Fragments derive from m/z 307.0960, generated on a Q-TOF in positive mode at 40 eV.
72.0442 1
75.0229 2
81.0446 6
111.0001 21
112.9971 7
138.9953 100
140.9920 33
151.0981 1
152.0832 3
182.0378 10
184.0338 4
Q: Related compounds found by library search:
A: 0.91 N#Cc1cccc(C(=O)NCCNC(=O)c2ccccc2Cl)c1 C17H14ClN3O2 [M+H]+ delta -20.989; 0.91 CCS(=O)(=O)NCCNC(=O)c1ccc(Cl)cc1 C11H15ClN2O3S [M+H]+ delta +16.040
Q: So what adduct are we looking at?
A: [M+H]+
Q: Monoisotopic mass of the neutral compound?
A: 306.0884
Q: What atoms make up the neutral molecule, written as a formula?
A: C14H15ClN4O2
Q: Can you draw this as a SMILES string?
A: O=C(Cn1cccn1)NCCNC(=O)c1ccccc1Cl
